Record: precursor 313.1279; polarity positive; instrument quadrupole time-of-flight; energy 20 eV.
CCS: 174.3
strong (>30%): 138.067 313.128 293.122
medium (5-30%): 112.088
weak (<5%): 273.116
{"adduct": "[M+H]+", "formula": "C14H15F3N4O", "smiles": "Cc1cc(NC(=O)NCC(F)(F)c2ccc(F)cc2)n(C)n1"}
